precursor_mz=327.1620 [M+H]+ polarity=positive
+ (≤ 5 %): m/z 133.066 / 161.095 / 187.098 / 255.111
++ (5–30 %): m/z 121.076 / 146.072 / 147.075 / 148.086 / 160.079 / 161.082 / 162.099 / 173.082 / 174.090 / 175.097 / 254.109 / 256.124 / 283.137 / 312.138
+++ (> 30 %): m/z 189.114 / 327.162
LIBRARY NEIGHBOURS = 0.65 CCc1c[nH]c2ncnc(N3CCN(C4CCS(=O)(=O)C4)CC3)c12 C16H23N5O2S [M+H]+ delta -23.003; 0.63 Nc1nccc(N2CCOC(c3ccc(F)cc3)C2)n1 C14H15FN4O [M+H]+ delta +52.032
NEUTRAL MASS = 326.1543
CANDIDATE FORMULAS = C12H27ClN4O2S (+1.2 ppm), C18H19FN4O (+1.3 ppm), C16H24FN2O2P (-3.7 ppm), C19H28Cl2 (-6.4 ppm); 41 CHNOPSFCl formulas within 10 ppm
FORMULA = C18H19FN4O
SMILES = CCc1c[nH]c2ncnc(N3CCOC(c4ccccc4F)C3)c12
INSTRUMENT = Bruker timsTOF Pro 2
COLLISION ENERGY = 40 eV
CCS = 177.8
